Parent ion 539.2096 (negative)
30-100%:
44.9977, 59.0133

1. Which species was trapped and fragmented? [M+HCOO]-
2. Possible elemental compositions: C26H32F2O7 (-0.4 ppm), C16H37Cl2FN8O2S (-1.5 ppm), C20H38Cl2F2N2O5 (-2.4 ppm), C23H40FO4PS2 (+4.9 ppm); 153 CHNOPSFCl formulas within 5 ppm
3. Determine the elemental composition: C26H32F2O7
4. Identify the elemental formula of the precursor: C27H33F2O9-
5. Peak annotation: 59.0133 C2H3O2-, 44.9977 CHO2-
6. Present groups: ester, ketone, alcohol, steroid-type tetracycle
7. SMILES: CC(=O)OCC(=O)C1(OC(C)=O)C(C)CC2C3CC(F)C4=CC(=O)C=CC4(C)C3(F)C(O)CC21C
8. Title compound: Diflorasone diacetate
9. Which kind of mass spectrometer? Orbitrap ID-X
10. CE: 60% (normalized)
